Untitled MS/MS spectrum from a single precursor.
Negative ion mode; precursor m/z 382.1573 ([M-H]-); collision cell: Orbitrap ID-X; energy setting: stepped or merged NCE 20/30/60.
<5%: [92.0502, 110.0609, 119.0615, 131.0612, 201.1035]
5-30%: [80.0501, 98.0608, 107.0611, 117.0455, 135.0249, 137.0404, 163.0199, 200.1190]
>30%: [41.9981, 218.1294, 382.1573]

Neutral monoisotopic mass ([M-H]-): 382.1573 + 1.0073 = 383.1646 Da
We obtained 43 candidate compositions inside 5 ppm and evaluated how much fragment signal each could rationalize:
C21H22FN3O3 +0.1 ppm, 100%
C16H23ClFN7O +2.4 ppm, 100%
C18H23F2N3O4 -2.8 ppm, 100%
C15H23FN7O2P +2.8 ppm, 100%
C14H19F2N9O2 +4.2 ppm, 100%
Coverage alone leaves C21H22FN3O3 and C18H23F2N3O4 tied. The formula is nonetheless C21H22FN3O3 (+0.1 ppm, RDBE 12).
Main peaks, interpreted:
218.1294 C12H16N3O-, loss of C9H5FO2
200.1190 C12H14N3-, loss of C9H7FO3
137.0404 C8H6FO-, loss of C13H15N3O2
107.0611 C6H7N2-, loss of C15H14FNO3
41.9981 CNO-, loss of C20H21FN2O2; cyanate
Pieces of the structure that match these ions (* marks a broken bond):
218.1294 *Nc1ccccc1N1CCC(C(N)=O)CC1
137.0404 *C1Cc2cc(F)ccc2O1
Pretty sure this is NC(=O)C1CCN(c2ccccc2NC(=O)C2Cc3cc(F)ccc3O2)CC1 - formula checks out as C21H22FN3O3.
